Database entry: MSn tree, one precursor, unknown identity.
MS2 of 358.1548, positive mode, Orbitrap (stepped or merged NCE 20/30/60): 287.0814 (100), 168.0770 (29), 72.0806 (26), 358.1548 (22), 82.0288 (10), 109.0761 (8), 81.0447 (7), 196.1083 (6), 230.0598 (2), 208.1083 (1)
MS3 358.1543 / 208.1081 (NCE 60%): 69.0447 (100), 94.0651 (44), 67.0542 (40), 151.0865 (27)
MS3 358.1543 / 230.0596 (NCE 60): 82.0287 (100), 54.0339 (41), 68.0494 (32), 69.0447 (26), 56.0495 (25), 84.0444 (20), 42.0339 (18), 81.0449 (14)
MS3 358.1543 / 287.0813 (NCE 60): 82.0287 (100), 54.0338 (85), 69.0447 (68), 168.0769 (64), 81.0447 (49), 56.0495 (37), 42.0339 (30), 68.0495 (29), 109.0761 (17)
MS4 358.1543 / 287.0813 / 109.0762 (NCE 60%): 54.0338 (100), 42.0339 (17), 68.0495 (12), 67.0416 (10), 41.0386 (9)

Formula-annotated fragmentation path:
C14H24N5O4S+, minus C4H10N2O2S gives C10H14N3O2+
C14H24N5O4S+, minus C4H9N gives C10H15N4O4S+
1. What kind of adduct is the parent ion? [M+H]+
2. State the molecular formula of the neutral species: C14H23N5O4S
3. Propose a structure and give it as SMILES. O=c1cc(N2CCC(NS(=O)(=O)N3CCCC3)C2)n(C)c(=O)n1C
